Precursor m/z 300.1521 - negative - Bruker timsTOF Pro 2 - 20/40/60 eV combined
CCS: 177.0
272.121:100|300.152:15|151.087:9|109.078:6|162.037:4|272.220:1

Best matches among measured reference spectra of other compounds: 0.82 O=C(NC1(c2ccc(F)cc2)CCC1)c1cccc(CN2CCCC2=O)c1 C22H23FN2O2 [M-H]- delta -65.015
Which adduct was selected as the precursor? [M-H]-
Provide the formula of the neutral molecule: C17H20FN3O
Which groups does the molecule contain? amide; benzene ring; pyrazole; aryl fluoride
Enter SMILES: CCc1cc(C(=O)NC2(c3cccc(F)c3)CCC2)n(C)n1
